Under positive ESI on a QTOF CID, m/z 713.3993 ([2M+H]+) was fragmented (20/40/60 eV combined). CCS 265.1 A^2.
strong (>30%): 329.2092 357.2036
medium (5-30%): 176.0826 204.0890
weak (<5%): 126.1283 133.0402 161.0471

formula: C18H24N6O2
precursor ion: C36H49N12O4+
fragments: 357.2036 C18H25N6O2+, 329.2092 C17H25N6O+, 204.0890 C9H10N5O+
smiles: Cn1nnc2cc(C(=O)N3CCNC(=O)C3CC3CCCCC3)cnc21
